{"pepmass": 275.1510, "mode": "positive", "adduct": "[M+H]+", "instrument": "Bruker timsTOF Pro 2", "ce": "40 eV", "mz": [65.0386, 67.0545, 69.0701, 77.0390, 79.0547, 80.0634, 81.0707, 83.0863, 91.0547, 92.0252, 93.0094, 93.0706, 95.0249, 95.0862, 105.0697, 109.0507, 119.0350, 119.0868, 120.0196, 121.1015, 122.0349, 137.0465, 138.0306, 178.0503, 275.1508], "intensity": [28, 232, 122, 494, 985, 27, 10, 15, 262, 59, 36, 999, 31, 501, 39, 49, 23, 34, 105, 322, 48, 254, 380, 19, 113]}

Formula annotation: C14H18N4O2. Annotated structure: O=c1cnc(-c2noc(CCCC3CCCC3)n2)c[nH]1. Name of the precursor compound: 5-[5-(3-cyclopentylpropyl)-1,2,4-oxadiazol-3-yl]-1,2-dihydropyrazin-2-one.
